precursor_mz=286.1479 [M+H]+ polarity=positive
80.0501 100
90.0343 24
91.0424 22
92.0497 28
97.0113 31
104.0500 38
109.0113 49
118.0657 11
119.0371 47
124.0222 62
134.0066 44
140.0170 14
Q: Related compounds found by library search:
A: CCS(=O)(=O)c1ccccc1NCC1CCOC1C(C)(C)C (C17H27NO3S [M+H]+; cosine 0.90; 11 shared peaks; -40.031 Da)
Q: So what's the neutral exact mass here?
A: 285.1399
Q: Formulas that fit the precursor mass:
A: C9H18F3N5O2 (-2.2 ppm), C14H23NO3S (+2.7 ppm), C9H24ClN5OS (+5.7 ppm), C12H20FN5S (-6.0 ppm), C13H26Cl2FN (-7.0 ppm); 17 CHNOPSFCl formulas within 10 ppm
Q: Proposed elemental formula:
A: C14H23NO3S
Q: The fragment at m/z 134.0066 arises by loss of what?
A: C7H20O3
Q: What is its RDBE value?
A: 4
Q: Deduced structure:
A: CCS(=O)(=O)c1ccccc1NCC(O)C(C)(C)C
Q: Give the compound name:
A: 1-{[2-(ethanesulfonyl)phenyl]amino}-3,3-dimethylbutan-2-ol
Q: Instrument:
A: Bruker timsTOF Pro 2
Q: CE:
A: 60 eV
Q: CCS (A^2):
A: 166.0
